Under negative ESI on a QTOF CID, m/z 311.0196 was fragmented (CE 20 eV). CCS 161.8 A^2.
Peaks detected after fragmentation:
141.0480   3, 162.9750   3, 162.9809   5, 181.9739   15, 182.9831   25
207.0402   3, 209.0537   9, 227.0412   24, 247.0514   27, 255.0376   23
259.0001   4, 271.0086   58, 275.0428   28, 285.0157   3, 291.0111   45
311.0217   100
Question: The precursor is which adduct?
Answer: [M-H]-
Question: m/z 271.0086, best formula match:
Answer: C14H5ClFN2O-
Question: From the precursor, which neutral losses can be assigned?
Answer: FH (hydrogen fluoride) to 291.0111; ClH (hydrogen chloride) to 275.0428
Question: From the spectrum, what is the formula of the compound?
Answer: C14H8ClF3N2O
Question: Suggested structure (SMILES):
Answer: N#Cc1ccc(Cn2cc(C(F)(F)F)cc(Cl)c2=O)cc1
Question: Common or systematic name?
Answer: 4-{[3-chloro-2-oxo-5-(trifluoromethyl)-1,2-dihydropyridin-1-yl]methyl}benzonitrile
